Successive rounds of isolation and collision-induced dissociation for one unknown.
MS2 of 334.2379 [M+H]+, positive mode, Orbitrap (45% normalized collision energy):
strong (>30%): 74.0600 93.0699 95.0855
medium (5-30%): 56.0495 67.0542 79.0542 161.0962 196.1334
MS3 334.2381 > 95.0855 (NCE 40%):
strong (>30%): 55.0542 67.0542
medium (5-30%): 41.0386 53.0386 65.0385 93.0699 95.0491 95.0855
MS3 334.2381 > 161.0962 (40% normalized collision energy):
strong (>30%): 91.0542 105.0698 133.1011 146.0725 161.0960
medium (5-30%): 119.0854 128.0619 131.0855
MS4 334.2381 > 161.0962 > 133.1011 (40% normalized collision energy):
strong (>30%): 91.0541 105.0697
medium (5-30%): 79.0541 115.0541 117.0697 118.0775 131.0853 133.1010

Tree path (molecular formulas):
C20H32NO3+ -(C13H21NO3)-> C7H11+
C20H32NO3+ -(C9H19NO2)-> C11H13O+ -(CO)-> C10H13+
FORMULA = C20H31NO3
SMILES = Cc1cccc(C)c1OCC(O)CNC1CCCC12CCOCC2
